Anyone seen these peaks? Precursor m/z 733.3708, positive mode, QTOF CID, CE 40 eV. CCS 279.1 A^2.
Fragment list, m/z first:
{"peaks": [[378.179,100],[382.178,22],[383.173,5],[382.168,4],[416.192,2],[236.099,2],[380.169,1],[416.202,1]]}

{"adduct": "[2M+Na]+", "formula": "C20H25N3O3"}
